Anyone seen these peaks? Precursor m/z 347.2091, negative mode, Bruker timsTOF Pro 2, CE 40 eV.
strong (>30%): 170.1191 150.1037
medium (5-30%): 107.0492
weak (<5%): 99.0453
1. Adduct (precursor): [M-H]-
2. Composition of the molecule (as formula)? C18H28N4O3
3. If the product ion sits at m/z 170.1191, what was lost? C9H11N3O
4. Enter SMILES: c1(CC(C)C)ncc(NC(=O)NC(C)C2CC(C(=O)O)C2(C)C)cn1
